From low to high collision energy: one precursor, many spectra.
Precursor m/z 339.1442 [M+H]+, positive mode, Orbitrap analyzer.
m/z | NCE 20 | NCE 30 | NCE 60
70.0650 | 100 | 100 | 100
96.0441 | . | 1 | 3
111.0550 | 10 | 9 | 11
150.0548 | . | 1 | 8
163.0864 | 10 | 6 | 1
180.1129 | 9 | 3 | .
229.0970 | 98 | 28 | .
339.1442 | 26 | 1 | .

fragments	229.0970 C13H13N2O2+, 111.0550 C5H7N2O+, 70.0650 C4H8N+
formula	C18H18N4O3
smiles	Cc1ccc(OC2CCN(C(=O)Cc3noc4ccccc34)C2)nn1
